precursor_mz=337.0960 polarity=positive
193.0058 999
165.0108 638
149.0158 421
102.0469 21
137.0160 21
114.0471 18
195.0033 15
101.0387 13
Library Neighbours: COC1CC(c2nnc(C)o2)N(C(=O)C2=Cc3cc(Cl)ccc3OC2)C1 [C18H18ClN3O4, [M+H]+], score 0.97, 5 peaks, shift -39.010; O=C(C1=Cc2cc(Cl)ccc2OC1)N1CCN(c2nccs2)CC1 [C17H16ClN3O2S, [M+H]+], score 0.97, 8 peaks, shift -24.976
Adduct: [M+H]+
Neutral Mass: 336.0877
Candidate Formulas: C12H18FN2O6P (+0.2 ppm), C16H23Cl2FS (+1.7 ppm), C16H17ClN2O4 (+3.1 ppm), C13H19F2N2O2PS (+4.3 ppm); 98 CHNOPSFCl formulas within 10 ppm
Formula: C16H17ClN2O4
Precursor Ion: C16H18ClN2O4+
Fragments: 193.0058 C10H6ClO2+, 165.0108 C9H6ClO+, 149.0158 C9H6Cl+
Smiles: CNC(=O)C1CN(C(=O)C2=Cc3cc(Cl)ccc3OC2)CCO1
Instrument: Bruker timsTOF Pro 2
Collision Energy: 40 eV
Ccs: 178.1
